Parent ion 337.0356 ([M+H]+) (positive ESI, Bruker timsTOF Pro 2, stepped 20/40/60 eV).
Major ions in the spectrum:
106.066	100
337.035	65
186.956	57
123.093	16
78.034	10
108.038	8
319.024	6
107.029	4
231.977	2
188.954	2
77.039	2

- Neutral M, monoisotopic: 336.0274
- Composition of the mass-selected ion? C15H15BrFN2O+
- MS2 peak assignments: 319.024 C15H13BrFN2+; 186.956 C7H5BrF+; 108.038 C7H5F+; 107.029 C7H4F+; 78.034 C5H4N+
- Ion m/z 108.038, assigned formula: C7H5F+
- NEUTRAL_LOSSES: H2O (water) to 319.024
- What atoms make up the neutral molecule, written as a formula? C15H14BrFN2O
- double_bond_equivalents: 9
- Contained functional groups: amide; benzene ring; pyridine; aryl fluoride; aryl bromide
- Top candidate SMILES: CC(NC(=O)Cc1ccc(F)cc1Br)c1ccccn1
